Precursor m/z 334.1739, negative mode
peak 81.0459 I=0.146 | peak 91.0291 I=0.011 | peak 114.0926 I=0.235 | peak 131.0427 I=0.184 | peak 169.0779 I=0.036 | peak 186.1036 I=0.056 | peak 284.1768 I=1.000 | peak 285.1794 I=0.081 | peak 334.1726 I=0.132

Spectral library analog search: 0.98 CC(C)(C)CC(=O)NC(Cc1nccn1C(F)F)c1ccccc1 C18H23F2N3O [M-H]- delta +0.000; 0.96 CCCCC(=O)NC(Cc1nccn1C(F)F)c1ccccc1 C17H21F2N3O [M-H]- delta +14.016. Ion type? [M-H]-. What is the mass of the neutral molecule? 335.1809. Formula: C18H23F2N3O. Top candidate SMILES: CC(C)CCC(=O)NC(Cc1nccn1C(F)F)c1ccccc1. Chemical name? N-{2-[1-(difluoromethyl)-1H-imidazol-2-yl]-1-phenylethyl}-4-methylpentanamide. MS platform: Bruker timsTOF Pro 2. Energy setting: 20 eV. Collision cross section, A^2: 180.3.
